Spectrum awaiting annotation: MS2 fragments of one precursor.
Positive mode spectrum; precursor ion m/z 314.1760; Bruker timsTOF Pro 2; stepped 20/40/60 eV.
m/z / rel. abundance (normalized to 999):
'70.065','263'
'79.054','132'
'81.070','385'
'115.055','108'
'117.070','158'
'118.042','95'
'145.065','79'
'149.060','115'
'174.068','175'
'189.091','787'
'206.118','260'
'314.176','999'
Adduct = [M+H]+
Formula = C19H23NO3
Smiles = O=C(C1CC=CCC1)N1CCCC1c1cccc2c1OCCO2
